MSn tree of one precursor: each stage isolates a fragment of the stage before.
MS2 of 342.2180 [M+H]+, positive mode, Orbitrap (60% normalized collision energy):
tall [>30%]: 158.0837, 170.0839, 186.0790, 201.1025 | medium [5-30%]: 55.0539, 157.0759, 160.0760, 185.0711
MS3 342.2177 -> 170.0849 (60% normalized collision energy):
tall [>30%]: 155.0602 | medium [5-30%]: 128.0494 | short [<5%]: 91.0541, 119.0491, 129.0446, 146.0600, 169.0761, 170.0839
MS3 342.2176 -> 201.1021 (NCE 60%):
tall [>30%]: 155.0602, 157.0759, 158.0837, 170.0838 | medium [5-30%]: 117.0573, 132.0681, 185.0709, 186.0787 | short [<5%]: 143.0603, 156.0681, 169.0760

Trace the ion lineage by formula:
C20H28N3O2+ -(C9H18NO2)-> C11H10N2+
C20H28N3O2+ -(C8H15NO)-> C12H13N2O+
Q: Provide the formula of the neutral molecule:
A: C20H27N3O2
Q: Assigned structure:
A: COc1ccc(C(NC(=O)C2CCCCCC2)c2nccn2C)cc1
Q: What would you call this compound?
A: N-[(4-methoxyphenyl)(1-methyl-1H-imidazol-2-yl)methyl]cycloheptanecarboxamide
